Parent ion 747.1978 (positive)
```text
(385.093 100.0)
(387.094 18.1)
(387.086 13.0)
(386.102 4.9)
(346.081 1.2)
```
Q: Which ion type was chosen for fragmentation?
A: [2M+Na]+
Q: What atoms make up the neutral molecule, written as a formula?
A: C18H19ClN2O4
Q: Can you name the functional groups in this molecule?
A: amide; methoxy; benzene ring; aryl chloride
Q: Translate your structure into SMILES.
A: COc1cc(CCC(=O)Nc2ccc(Cl)c(C(N)=O)c2)cc(OC)c1
Q: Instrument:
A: Bruker timsTOF Pro 2
Q: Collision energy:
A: 40 eV
Q: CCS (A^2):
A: 256.3
